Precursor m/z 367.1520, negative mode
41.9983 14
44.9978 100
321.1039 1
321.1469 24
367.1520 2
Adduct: [M+HCOO]-
Formula: C17H18N6O
Smiles: NC(=O)c1cnccc1N1CCC(c2nnc3ccccn23)CC1
Instrument: Orbitrap ID-X, MSn scans merged into one pseudo-MS2
Collision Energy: NCE 15/20/40/60 merged
